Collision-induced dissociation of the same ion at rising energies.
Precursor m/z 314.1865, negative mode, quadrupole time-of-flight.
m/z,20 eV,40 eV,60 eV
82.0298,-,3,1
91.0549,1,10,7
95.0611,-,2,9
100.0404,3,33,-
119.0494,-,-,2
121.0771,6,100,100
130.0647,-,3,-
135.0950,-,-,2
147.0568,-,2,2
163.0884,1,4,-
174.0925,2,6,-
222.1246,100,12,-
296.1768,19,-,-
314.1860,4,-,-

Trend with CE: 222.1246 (C11H16N3O2-) dominant early, 121.0771 (C7H9N2-) dominant late.
ADDUCT: [M-H]-
FRAGMENTS: 296.1768 C18H22N3O-, 222.1246 C11H16N3O2-, 121.0771 C7H9N2-, 100.0404 C4H6NO2-, 91.0549 C7H7-
FORMULA: C18H25N3O2
SMILES: Cc1n[nH]c(C)c1C(C)CC(=O)NCC(O)Cc1ccccc1
